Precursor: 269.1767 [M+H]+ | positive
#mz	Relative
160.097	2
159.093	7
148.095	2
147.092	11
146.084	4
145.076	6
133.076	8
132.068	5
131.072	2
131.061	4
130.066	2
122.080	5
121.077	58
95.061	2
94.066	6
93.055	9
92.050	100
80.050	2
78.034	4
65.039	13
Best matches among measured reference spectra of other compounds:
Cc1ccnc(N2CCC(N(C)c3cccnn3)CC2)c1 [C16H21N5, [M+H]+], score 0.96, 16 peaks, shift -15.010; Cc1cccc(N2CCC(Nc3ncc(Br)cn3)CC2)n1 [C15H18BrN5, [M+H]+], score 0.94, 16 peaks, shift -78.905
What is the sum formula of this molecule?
C16H20N4
SMILES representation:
Cc1ccc(N2CCC(Nc3ccccn3)CC2)nc1
Name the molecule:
N-[1-(5-methylpyridin-2-yl)piperidin-4-yl]pyridin-2-amine
Instrument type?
Bruker timsTOF Pro 2
Which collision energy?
60 eV
CCS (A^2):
162.3
